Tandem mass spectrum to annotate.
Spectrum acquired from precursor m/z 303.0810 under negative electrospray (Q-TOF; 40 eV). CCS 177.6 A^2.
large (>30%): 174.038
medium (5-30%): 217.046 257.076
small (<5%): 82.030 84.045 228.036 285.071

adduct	[M-H]-
formula	C15H16N2O3S
name	4-{[3-(4-methyl-1,3-thiazol-2-yl)phenyl]formamido}butanoic acid
smiles	Cc1csc(-c2cccc(C(=O)NCCCC(=O)O)c2)n1
